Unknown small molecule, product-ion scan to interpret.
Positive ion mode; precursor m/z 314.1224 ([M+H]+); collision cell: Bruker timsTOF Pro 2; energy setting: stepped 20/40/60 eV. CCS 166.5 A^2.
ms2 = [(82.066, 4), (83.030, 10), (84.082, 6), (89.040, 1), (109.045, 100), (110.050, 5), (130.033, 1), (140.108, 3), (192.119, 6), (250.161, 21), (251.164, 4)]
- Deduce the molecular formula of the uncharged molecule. C15H20FNO3S
- SMILES: C(c1cccc(F)c1)S(=O)(=O)N1CCC(OCC=C)CC1
